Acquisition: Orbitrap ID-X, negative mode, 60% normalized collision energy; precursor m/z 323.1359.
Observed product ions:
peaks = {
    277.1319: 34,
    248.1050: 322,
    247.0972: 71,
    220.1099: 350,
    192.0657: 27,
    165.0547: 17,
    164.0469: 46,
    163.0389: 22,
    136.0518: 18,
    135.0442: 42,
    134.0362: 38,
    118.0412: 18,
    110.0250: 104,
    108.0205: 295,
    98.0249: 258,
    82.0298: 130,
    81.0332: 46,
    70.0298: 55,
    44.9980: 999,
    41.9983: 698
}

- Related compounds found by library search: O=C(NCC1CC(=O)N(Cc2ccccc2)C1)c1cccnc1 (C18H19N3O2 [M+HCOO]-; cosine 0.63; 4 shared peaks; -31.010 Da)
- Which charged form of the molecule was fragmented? [M+HCOO]-
- Possible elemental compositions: C13H18N4O3 (-0.7 ppm), C13H26O2S2 (+1.0 ppm), C8H19ClN8O (+2.4 ppm), C12H22O7 (+4.1 ppm); 7 CHNOPSFCl formulas within 5 ppm
- Empirical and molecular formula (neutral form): C13H18N4O3
- Best-matching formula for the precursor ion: C14H19N4O5-
- Which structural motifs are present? amide, lactam, pyrazole
- SMILES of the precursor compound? O=C1CC(C(=O)Nc2cnn(CC3CCCO3)c2)CN1
